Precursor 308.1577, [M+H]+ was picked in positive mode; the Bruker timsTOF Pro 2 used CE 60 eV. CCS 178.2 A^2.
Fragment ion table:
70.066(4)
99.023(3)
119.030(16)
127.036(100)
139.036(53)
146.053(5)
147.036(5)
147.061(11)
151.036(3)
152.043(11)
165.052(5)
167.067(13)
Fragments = 167.067 C10H9F2+; 147.061 C10H8F+; 139.036 C8H5F2+; 127.036 C7H5F2+; 119.030 C8H4F+
Formula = C16H19F2N3O
Rdbe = 8
Groups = tertiary amine; benzene ring; piperidine; aryl fluoride
Smiles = CCc1noc(CN2CCC(c3ccc(F)c(F)c3)CC2)n1
